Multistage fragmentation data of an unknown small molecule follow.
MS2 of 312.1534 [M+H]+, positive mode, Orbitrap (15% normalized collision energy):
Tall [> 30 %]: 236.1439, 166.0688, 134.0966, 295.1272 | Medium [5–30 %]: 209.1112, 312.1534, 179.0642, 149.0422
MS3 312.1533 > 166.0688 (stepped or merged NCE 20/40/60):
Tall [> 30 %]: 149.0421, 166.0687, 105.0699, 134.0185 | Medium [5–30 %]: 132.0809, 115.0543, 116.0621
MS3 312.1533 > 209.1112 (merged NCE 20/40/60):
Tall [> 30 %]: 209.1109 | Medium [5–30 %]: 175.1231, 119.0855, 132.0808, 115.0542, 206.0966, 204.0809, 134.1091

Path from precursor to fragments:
C18H22N3S+ -(C9H10N2)-> C9H12NS+
1. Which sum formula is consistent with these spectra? C18H21N3S
2. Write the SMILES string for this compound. CCC1(c2ccccc2)NC(=S)N(c2ccc(C)c(C)c2)N1
